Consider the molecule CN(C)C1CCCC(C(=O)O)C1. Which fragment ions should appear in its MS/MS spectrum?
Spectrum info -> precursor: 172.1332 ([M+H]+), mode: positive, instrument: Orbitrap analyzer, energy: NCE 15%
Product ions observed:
172.133=100 [C9H18NO2+]  127.075=13 [C7H11O2+]  109.065=4 [C7H9O+]  81.070=13 [C6H9+]  46.065=14 [C2H8N+]
